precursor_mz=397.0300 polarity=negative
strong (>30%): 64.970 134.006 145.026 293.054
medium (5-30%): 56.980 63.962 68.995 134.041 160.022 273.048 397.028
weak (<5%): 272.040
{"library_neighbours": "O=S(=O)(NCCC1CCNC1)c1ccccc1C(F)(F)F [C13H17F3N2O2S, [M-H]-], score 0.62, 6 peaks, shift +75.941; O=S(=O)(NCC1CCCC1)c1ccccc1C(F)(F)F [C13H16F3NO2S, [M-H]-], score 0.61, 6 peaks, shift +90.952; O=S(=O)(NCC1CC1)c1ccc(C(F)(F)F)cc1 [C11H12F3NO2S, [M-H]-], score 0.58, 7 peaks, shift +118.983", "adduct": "[M-H]-", "formula": "C17H13F3N2O2S2", "fragments": "68.995 CF3-", "smiles": "O=S(=O)(NCc1ccnc(-c2ccsc2)c1)c1ccccc1C(F)(F)F", "instrument": "Orbitrap ID-X, MSn scans merged into one pseudo-MS2", "collision_energy": "NCE 20/30/40/60 merged"}
